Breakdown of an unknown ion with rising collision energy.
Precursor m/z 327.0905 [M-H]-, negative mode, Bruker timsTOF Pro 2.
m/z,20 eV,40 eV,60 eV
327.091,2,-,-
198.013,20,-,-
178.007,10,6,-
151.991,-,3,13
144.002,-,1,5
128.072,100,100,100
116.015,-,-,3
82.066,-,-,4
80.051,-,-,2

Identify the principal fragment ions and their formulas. 198.013 C9H6ClFNO-; 151.991 C7H3ClNO-; 128.072 C6H10NO2-
Predicted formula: C15H18ClFN2O3
Please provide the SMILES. CC1(C(=O)O)CCCN1CCC(=O)Nc1ccc(Cl)cc1F
